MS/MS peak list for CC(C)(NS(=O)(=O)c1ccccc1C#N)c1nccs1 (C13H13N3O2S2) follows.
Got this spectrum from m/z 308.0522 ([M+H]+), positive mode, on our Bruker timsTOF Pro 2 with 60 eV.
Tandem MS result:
strong (>30%): 86.0056 [C3H4NS+] 98.0064 126.0380 [C6H8NS+]
medium (5-30%): 98.0089
weak (<5%): 85.0112 102.0352 [C7H4N+] 110.0069 [C5H4NS+] 124.0230 [C6H6NS+] 128.0322
Ion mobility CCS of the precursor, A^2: 158.8
